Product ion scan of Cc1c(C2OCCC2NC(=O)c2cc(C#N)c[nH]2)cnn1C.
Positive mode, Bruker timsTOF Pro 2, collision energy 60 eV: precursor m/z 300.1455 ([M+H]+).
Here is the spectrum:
80.050 13
86.060 52
91.030 42
95.061 28
97.077 88
107.061 13
109.077 100
119.025 47
121.077 14
123.092 19
132.069 15
137.096 12
Collision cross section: 180.0
